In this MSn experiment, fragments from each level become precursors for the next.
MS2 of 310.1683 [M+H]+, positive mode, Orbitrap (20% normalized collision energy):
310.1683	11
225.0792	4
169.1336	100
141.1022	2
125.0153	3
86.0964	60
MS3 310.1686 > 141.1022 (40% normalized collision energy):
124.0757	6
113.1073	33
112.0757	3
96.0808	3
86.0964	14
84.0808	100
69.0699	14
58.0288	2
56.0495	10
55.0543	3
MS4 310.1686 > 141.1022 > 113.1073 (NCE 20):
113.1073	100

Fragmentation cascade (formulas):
C16H25ClN3O+ -(C9H12ClN)-> C7H13N2O+ -(CO)-> C6H13N2+
Which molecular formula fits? C16H24ClN3O
Give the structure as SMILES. NC(CCNCc1ccc(Cl)cc1)C(=O)N1CCCCC1
